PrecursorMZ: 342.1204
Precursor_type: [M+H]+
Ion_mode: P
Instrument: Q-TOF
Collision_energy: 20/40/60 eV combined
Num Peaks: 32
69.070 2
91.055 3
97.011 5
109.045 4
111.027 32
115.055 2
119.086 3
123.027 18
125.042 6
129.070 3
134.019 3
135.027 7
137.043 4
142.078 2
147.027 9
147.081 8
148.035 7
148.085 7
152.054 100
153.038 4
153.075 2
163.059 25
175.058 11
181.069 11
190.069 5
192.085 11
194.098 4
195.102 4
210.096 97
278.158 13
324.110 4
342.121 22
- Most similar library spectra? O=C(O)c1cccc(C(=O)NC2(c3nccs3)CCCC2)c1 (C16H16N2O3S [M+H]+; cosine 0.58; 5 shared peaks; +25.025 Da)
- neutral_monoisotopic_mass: 341.1119
- Formulas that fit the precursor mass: C13H22ClF2N3OS (-2.6 ppm), C16H23NO3S2 (+3.5 ppm), C10H16N9O3P (+5.1 ppm), C13H21F2NO5S (+6.7 ppm), C16H18ClF2N3O (+7.3 ppm); 60 CHNOPSFCl formulas within 10 ppm
- Deduce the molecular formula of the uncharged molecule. C16H23NO3S2
- Precursor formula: C16H24NO3S2+
- Assign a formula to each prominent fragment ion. 210.096 C11H16NOS+, 192.085 C11H14NS+, 181.069 C10H13OS+, 175.058 C11H11S+, 163.059 C10H11S+, 152.054 C8H10NS+, 123.027 C7H7S+, 111.027 C6H7S+
- Top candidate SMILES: O=S(=O)(CC1CCC1)N1CCC2(CC1)OCCc1ccsc12
